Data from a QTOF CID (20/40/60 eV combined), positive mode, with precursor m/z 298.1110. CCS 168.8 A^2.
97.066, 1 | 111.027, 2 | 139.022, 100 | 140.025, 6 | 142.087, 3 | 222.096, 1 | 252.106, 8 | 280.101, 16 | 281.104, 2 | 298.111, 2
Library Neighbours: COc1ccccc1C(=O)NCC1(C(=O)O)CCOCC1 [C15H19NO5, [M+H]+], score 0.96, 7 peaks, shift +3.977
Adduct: [M+H]+
Formula: C14H19NO4S
Fragments: 280.101 C14H18NO3S+, 252.106 C13H18NO2S+, 139.022 C7H7OS+
Smiles: Cc1cc(C(=O)NCC2(C(=O)O)CCOCC2)sc1C
Name: 4-{[(4,5-dimethylthiophen-2-yl)formamido]methyl}oxane-4-carboxylic acid
